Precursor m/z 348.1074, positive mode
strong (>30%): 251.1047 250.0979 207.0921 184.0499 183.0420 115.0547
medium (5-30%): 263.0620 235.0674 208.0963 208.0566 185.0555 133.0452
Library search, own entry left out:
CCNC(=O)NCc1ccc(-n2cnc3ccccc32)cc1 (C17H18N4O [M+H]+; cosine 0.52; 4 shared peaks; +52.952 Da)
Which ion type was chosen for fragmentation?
[M+H]+
Candidate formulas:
C18H16ClF2N3 (+0.1 ppm), C16H12F3N5O (+2.1 ppm), C16H20F3NS2 (+3.4 ppm); 80 CHNOPSFCl formulas within 10 ppm
What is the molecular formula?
C16H12F3N5O
Annotate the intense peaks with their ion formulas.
208.0566 C11H8F2NO+, 183.0420 C10H6F3+, 115.0547 C9H7+
How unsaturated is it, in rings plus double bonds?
12
Structure, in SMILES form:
O=C(NC1(C(F)(F)F)CCc2ccccc21)c1ccn2nnnc2c1
Any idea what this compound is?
N-[1-(trifluoromethyl)-2,3-dihydro-1H-inden-1-yl]-[1,2,3,4]tetrazolo[1,5-a]pyridine-7-carboxamide
Which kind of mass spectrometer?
Bruker timsTOF Pro 2
CE:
40 eV
CCS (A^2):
180.8
